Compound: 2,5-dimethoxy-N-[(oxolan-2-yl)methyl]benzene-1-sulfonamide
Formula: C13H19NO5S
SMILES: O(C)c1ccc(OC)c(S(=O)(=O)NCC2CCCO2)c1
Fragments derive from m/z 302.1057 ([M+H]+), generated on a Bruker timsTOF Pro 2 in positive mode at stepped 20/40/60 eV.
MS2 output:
over 30%: m/z 77.0387 [C6H5+] 92.0258 [C6H4O+] 138.0682 [C8H10O2+] 109.0654 [C7H9O+] 201.0228 [C8H9O4S+] 107.0494 [C7H7O+] 137.0605 [C8H9O2+] 84.0810 [C5H10N+]
5 to 30%: m/z 85.0650 [C5H9O+] 164.0380 [C5H10NO3S+] 94.0415 [C6H6O+] 79.0544 [C6H7+]
Ion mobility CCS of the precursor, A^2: 163.9
